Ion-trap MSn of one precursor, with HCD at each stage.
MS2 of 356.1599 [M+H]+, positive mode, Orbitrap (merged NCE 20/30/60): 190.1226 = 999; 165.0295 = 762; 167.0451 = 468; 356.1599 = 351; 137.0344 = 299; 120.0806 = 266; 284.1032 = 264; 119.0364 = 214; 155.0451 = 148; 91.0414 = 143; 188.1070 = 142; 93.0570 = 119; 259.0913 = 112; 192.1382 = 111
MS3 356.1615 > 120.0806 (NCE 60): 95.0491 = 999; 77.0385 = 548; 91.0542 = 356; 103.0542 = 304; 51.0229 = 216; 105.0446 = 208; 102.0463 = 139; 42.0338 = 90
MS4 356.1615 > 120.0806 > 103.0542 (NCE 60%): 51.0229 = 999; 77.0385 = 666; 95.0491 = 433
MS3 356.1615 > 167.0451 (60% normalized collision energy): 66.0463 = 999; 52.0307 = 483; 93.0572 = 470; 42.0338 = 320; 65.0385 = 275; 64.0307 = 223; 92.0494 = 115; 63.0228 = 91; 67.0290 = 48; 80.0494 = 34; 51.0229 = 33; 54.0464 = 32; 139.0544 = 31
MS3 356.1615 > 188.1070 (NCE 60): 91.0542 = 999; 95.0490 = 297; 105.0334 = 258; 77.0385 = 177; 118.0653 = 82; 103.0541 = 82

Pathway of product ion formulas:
C19H22N3O4+ -(C11H12N2O4)-> C8H10N+ -(H3N)-> C8H7+
C19H22N3O4+ -(C12H15NO)-> C7H7N2O3+
C19H22N3O4+ -(C7H8N2O3)-> C12H14NO+
Question: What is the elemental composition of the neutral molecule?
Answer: C19H21N3O4
Question: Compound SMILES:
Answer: Cc1ncc([N+](=O)[O-])cc1C(=O)N1CC(c2ccccc2)OCC1(C)C
